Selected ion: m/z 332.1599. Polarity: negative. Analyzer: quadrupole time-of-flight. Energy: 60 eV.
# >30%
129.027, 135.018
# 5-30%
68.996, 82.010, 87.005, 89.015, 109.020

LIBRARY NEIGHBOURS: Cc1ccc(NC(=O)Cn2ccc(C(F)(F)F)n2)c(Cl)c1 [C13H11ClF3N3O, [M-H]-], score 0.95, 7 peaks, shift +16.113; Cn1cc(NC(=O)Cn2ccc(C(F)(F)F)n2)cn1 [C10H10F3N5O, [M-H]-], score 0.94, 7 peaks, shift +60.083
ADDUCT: [M-H]-
FORMULA: C15H22F3N3O2
FRAGMENTS: 135.018 C4H2F3N2-; 129.027 C5H3F2N2-; 109.020 C5H2FN2-; 89.015 C5HN2-; 68.996 CF3-
SMILES: C1CCCCC1C(C)(O)CNC(=O)Cn1ccc(C(F)(F)F)n1
